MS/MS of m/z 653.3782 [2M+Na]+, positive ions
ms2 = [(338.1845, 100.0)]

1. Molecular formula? C18H25N3O2
2. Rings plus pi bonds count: 8
3. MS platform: Bruker timsTOF Pro 2
4. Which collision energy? 20 eV
5. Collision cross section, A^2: 255.8
